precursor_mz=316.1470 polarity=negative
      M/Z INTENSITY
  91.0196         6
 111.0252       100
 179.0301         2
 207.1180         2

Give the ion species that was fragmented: [M-H]-
Formulas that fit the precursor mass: C17H20FN3O2 (+1.0 ppm), C14H21F2N3O3 (-2.6 ppm), C13H16FN9 (+9.5 ppm); 29 CHNOPSFCl formulas within 10 ppm
Which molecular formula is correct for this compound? C17H20FN3O2
What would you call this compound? 3-[1-(4-fluorophenoxy)propan-2-yl]-1-methyl-1-[(pyridin-3-yl)methyl]urea
Candidate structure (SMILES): c1(CN(C)C(=O)NC(C)COc2ccc(F)cc2)cccnc1
Which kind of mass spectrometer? Bruker timsTOF Pro 2
Which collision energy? stepped 20/40/60 eV
Collision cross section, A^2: 179.4
